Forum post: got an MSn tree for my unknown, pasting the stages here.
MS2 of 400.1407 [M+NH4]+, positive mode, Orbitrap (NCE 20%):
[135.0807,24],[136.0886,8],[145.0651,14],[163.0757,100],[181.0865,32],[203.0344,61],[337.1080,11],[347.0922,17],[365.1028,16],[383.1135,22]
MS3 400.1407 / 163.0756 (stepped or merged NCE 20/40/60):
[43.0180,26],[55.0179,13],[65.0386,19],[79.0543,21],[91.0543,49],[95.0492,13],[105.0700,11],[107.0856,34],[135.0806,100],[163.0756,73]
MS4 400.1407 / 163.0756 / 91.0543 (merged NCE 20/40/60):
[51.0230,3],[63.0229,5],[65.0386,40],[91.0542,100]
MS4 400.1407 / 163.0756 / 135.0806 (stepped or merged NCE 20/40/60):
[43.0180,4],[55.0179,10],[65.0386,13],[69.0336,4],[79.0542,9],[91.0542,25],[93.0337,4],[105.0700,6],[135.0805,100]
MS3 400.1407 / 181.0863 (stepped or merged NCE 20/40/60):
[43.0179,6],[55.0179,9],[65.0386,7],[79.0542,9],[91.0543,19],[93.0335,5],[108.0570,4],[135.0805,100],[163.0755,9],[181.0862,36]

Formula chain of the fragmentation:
C21H22NO7+, minus C11H11NO5 gives C10H11O2+, minus C3H4O2 gives C7H7+
C21H22NO7+, minus C11H11NO5 gives C10H11O2+, minus CO gives C9H11O+
C21H22NO7+, minus C11H9NO4 gives C10H13O3+
formula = C21H18O7
smiles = CC1=CC(CC2(C)OC2COc2c3occc3cc3ccc(=O)oc23)OC1=O
name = 2',3'-Epoxyindicolactone
